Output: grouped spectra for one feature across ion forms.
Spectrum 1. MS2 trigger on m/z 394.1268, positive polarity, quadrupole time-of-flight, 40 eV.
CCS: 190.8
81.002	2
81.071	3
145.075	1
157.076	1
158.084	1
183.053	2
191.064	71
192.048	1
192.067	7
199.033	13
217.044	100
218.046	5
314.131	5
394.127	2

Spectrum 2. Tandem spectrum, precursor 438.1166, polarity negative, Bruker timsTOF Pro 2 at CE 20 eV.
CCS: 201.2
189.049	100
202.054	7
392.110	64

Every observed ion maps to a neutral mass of 393.1195 from 394.1268 as [M+H]+; 393.1184 from 438.1166 as [M+HCOO]-.
Formula	C18H23N3O3S2
Fragments	from the [M+HCOO]- precursor, 392.110 C18H22N3O3S2-, 202.054 C8H12NO3S-, 189.049 C10H9N2S-
Smiles	Cc1cc(-c2ncccc2NC(=O)NC2CCC(S(C)(=O)=O)CC2)cs1
